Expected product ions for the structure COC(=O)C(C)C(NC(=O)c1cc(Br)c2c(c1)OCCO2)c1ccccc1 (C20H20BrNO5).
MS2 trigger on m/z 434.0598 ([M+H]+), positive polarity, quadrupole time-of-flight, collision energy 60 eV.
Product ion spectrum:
m/z|rel. int.|assignment
91.054|0.166|C7H7+
121.065|1.000|C8H9O+
136.053|0.143|C8H8O2+
184.924|0.223|C6H2BrO2+
240.950|0.363|C9H6BrO3+
